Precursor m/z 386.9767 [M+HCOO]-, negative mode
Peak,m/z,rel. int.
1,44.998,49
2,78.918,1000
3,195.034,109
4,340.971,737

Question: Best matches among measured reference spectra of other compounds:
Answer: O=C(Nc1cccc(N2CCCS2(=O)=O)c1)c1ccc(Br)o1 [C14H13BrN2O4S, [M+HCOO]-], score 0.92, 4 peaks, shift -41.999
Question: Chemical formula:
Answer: C11H11BrN4O2S
Question: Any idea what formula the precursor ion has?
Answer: C12H12BrN4O4S-
Question: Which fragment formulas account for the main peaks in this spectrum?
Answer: 340.971 C11H10BrN4O2S-; 78.918 Br-
Question: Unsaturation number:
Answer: 8
Question: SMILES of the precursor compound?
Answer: Cc1nnc(N2CC(NC(=O)c3ccc(Br)o3)C2)s1
Question: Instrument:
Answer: Orbitrap ID-X
Question: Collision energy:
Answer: stepped or merged NCE 15/20/60
